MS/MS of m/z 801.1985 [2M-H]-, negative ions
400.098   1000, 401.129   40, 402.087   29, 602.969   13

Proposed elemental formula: C19H19N3O5S
Instrument: Bruker timsTOF Pro 2
Energy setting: 20 eV
CCS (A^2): 268.9
